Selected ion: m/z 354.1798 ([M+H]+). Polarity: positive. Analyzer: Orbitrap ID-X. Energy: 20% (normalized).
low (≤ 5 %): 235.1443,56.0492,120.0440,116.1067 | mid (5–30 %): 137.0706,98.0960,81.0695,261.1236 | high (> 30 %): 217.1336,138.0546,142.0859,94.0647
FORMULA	C20H23N3O3
SMILES	O=C(Nc1ccccc1)NC1CCCC(OC(=O)Nc2ccccc2)C1
